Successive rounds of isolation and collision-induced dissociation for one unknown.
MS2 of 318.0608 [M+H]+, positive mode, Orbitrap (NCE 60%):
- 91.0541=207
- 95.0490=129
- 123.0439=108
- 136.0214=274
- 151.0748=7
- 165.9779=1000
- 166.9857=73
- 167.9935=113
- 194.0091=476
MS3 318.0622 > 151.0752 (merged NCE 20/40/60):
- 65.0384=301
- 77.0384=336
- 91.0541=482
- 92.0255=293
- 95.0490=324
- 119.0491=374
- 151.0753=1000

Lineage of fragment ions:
C16H16NO2S2+ -(C7H5NS2)-> C9H11O2+
- Give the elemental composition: C16H15NO2S2
- Write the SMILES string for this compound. COc1ccc(OCCSc2nc3ccccc3s2)cc1
